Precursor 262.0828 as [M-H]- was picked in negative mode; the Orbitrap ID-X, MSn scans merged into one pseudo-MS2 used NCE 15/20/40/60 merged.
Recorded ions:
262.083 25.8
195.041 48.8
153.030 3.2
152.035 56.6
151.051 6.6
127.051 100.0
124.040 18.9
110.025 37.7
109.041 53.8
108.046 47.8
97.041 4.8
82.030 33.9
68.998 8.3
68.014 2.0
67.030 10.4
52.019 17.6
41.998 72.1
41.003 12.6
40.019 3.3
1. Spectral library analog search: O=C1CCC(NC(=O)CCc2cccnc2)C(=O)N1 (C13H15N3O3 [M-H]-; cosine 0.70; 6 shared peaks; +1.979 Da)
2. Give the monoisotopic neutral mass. 263.0906
3. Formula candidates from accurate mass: C8H17F3NO3P (+1.0 ppm), C10H15F2N3OS (-1.2 ppm), C12H13N3O4 (-2.0 ppm), C13H14FN3S (+3.2 ppm); 9 CHNOPSFCl formulas within 5 ppm
4. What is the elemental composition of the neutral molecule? C12H13N3O4
5. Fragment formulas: 127.051 C5H7N2O2-, 124.040 C6H6NO2-, 110.025 C5H4NO2-, 109.041 C5H5N2O-, 108.046 C6H6NO-, 82.030 C4H4NO-, 52.019 C3H2N-, 41.998 CNO-
6. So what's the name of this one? 3-cyclopropyl-N-(2,6-dioxopiperidin-3-yl)-1,2-oxazole-4-carboxamide
7. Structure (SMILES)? O=C1CCC(NC(=O)c2conc2C2CC2)C(=O)N1
